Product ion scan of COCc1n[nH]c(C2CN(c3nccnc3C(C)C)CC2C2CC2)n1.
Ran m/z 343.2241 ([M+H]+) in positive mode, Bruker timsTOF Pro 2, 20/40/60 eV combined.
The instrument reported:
mz: 121.0750,133.0673,147.0812,150.1033,162.1035,188.1188,194.1296,230.1662,283.1928,311.1983,343.2260
Intensity: 4,4,4,8,12,4,4,8,5,6,100
ion: C7H9N2+,-,-,C8H12N3+,C9H12N3+,C11H14N3+,C10H16N3O+,C14H20N3+,-,C17H23N6+,C18H27N6O+
